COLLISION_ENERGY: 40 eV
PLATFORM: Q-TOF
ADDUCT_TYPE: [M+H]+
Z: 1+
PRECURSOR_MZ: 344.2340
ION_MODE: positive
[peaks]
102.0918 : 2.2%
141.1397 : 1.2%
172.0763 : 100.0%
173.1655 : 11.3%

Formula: C20H29N3O2
Smiles: CCC1CN(Cc2ccc(O)c3nc(C)ccc23)CCN1CCOC
